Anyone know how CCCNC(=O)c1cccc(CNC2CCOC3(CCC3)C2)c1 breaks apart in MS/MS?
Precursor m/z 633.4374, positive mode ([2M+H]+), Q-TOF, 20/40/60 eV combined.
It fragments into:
95.0860 (6), 119.0494 (5), 125.0966 (3), 176.1074 (13), 193.1337 (12), 219.1494 (30), 231.1487 (7), 249.1594 (5), 317.2229 (100)
CCS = 255.5
